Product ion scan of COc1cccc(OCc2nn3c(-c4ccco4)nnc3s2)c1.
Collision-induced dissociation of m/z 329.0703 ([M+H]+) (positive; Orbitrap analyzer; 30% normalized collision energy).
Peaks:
+++, over 30%: 179.0148 206.0256
++, 5 to 30%: 137.0596 162.0548 168.0226 329.0700
+, up to 5%: 109.0647 136.0504 163.0628
